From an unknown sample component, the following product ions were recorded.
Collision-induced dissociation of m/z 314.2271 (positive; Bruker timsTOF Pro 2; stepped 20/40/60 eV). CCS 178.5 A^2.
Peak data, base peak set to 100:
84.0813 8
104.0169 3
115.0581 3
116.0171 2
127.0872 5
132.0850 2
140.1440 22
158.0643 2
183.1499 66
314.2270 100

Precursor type [M+H]+; M(neutral) = 314.2271 - 1.0073 = 313.2198 Da.
Formula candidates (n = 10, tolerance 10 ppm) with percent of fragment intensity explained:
C11H26F3N7 -1.1 ppm, 27%
C16H31N3OS +3.3 ppm, 100%
C9H28FN9S +8.2 ppm, 31%
C13H27N7O2 -8.9 ppm, 89%
The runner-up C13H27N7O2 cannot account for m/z 104.0169, which C16H31N3OS explains as C3H6NOS+.
C16H31N3OS (+3.3 ppm, RDBE 3) gives the best fit to the product ions.
Diagnostic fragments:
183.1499 C10H19N2O+, loss of C6H13NS
140.1440 C9H18N+, loss of C7H14N2OS
127.0872 C6H11N2O+, loss of C10H21NS
104.0169 C3H6NOS+, loss of C13H26N2
84.0813 C5H10N+, loss of C11H22N2OS; tetrahydropyridinium (piperidine type)
Fragmentation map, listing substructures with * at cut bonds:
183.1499 *C(=O)NC1CCN(CC(C)C)CC1
140.1440 *C1CCN(CC(C)C)CC1
127.0872 *C(=O)NC1CCN(*)CC1
Assigned: 2-ethyl-N-[1-(2-methylpropyl)piperidin-4-yl]thiomorpholine-4-carboxamide / C16H31N3OS / CCC1CN(C(=O)NC2CCN(CC(C)C)CC2)CCS1
